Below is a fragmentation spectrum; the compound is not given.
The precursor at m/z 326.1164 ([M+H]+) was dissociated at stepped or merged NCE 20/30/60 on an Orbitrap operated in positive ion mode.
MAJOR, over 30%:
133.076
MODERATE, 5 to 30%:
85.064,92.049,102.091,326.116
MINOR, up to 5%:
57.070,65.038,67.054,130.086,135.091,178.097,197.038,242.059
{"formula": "C14H19N3O4S", "smiles": "CN1c2ccccc2N(CC(=O)NCC2CCCO2)S1(=O)=O"}
